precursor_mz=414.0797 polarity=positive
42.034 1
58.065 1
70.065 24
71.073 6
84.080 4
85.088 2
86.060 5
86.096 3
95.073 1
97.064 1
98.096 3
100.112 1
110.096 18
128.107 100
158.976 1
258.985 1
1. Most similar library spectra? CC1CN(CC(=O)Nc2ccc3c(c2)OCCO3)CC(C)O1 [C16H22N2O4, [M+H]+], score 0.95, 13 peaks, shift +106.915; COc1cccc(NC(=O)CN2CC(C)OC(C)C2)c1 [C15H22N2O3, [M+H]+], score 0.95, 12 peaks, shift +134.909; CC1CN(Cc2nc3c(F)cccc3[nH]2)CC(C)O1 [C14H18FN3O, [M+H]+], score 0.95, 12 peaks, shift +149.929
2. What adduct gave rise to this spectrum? [M+H]+
3. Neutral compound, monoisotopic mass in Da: 413.0732
4. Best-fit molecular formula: C18H21Cl2N3O2S
5. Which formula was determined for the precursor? C18H22Cl2N3O2S+
6. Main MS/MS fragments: 128.107 C7H14NO+, 110.096 C7H12N+, 86.060 C4H8NO+, 71.073 C4H9N+, 70.065 C4H8N+
7. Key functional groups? amide, tertiary amine, benzene ring, morpholine, thiazole, aryl chloride
8. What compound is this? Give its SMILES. CC1CN(CC(=O)Nc2ncc(Cc3ccc(Cl)cc3Cl)s2)CC(C)O1
9. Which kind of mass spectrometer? Orbitrap ID-X
10. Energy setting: NCE 60
